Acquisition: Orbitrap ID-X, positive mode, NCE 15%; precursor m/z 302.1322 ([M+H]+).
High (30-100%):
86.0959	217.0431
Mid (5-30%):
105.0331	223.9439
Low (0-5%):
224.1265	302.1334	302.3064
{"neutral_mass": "301.1249", "formula": "C16H19N3OS", "precursor_ion": "C16H20N3OS+", "diagnostic_ions": "105.0331 = benzoyl", "groups": "amide; tertiary amine; benzene ring; piperidine; thiazole", "smiles": "N1(Cc2cnc(NC(=O)c3ccccc3)s2)CCCCC1"}
